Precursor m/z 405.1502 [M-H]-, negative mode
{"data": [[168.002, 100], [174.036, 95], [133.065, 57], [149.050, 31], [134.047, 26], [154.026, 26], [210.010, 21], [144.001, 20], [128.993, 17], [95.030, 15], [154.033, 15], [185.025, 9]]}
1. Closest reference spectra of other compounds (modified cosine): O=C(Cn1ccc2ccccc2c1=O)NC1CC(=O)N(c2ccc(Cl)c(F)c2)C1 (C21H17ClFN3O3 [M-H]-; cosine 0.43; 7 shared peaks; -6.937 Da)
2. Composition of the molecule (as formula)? C20H24ClFN4O2
3. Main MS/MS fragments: 174.036 C10H5FNO-, 168.002 C8H4ClFN-, 149.050 C8H6FN2-
4. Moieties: amide; lactam; benzene ring; pyrazole; aryl fluoride; aryl chloride
5. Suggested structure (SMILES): Cc1nn(C(C)C)c(C)c1CC(=O)NC1CC(=O)N(c2ccc(Cl)c(F)c2)C1
6. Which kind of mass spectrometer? Bruker timsTOF Pro 2
7. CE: 60 eV
8. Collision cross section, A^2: 201.5
